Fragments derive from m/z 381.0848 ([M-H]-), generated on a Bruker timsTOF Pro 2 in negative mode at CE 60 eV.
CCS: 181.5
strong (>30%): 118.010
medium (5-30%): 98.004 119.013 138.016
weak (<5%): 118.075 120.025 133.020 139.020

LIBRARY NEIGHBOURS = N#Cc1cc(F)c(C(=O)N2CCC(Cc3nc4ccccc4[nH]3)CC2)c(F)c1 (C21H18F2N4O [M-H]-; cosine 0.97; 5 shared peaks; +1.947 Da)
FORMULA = C16H16F2N4O3S
PRECURSOR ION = C16H15F2N4O3S-
FRAGMENTS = 138.016 C7H2F2N-; 118.010 C7HFN-; 98.004 C7N-
SMILES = C(C)n1cc(C2OCCC2NS(=O)(=O)c2c(F)cc(C#N)cc2F)cn1
NAME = 4-cyano-N-[(2R,3S)-2-(1-ethyl-1H-pyrazol-4-yl)oxolan-3-yl]-2,6-difluorobenzene-1-sulfonamide
